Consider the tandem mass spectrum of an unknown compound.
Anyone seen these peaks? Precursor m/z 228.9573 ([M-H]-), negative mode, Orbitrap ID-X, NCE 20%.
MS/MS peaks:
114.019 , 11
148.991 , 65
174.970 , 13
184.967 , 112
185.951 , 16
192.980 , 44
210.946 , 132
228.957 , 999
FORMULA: C8H4Cl2N2O2
SMILES: O=Nc1c(O)[nH]c2c(Cl)c(Cl)ccc12
